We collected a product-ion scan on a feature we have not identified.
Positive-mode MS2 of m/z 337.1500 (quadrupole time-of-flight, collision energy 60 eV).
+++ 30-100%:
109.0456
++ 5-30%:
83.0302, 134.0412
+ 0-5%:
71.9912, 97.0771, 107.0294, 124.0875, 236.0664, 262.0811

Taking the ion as [M+H]+, the neutral mass is 337.1500 - 1.0073 = 336.1427 Da.
Mass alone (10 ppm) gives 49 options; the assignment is C16H21FN4OS, error +2.1 ppm, RDBE 8.
What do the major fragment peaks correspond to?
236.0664 C11H11FN3S+, loss of C5H11NO
109.0456 C7H6F+, loss of C9H16N4OS; fluorobenzyl
97.0771 C5H9N2+, loss of C11H13FN2OS
Annotated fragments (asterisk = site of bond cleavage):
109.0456 *Cc1ccc(F)cc1
97.0771 *CN1CCN(*)CC1
Candidate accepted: COCCN1CCN(c2nnc(Cc3ccc(F)cc3)s2)CC1, C16H21FN4OS.
